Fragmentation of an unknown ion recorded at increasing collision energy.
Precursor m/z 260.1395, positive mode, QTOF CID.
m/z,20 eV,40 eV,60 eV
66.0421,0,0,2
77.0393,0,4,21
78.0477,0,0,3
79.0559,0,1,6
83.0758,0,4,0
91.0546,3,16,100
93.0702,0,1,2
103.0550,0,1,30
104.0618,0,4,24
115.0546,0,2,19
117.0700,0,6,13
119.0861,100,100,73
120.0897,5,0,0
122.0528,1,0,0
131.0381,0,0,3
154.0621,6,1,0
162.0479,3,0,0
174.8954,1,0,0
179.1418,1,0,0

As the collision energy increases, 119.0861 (C9H11+) gives way to 91.0546 (C7H7+) as the dominant ion.
1. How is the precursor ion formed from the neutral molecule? [M+H]+
2. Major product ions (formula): 119.0861 C9H11+, 117.0700 C9H9+, 115.0546 C9H7+, 104.0618 C8H8+, 103.0550 C8H7+, 91.0546 C7H7+, 77.0393 C6H5+
3. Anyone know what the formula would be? C14H17N3O2
4. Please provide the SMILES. Cc1noc(C(=O)N(C)Cc2c(C)cccc2C)n1
5. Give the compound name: N-[(2,6-dimethylphenyl)methyl]-N,3-dimethyl-1,2,4-oxadiazole-5-carboxamide
